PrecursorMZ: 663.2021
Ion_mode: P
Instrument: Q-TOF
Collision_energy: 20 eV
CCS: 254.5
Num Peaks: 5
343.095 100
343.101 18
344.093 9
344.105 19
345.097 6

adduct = [2M+Na]+
formula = C18H13FN4O
precursor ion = C36H26F2N8NaO2+
